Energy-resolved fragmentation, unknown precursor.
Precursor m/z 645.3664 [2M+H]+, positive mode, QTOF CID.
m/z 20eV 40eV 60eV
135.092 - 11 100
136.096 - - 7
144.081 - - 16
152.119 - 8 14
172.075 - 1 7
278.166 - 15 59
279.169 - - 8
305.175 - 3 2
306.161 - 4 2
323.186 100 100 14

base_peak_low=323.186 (C19H23N4O+); base_peak_high=135.092 (C8H11N2+)
Formula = C19H22N4O
Smiles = Cc1cccc2c(CC(=O)NCc3[nH]nc4c3CCCC4)c[nH]c12
